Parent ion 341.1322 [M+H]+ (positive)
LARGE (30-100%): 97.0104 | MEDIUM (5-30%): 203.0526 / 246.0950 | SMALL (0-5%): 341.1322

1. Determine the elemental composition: C19H20N2O2S
2. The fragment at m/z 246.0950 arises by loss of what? C5H5NO
3. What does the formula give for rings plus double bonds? 11
4. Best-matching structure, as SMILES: C(CNCc1ccc(OCc2cccs2)cc1)Oc1ccccn1
5. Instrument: Orbitrap ID-X
6. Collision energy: merged NCE 15/20/60
